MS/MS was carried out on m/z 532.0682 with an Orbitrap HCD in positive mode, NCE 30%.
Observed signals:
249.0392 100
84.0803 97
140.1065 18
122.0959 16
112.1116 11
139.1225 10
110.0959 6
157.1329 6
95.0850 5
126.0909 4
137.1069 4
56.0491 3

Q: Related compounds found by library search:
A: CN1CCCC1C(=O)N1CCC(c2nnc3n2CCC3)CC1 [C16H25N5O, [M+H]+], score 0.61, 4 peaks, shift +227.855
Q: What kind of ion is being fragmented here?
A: [M+H]+
Q: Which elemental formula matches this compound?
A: C21H21F3IN3O2
Q: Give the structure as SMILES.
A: O=C(c1ccc(F)c(F)c1Nc1ccc(I)cc1F)N1CC(O)(C2CCCCN2)C1
Q: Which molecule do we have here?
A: Cobimetinib
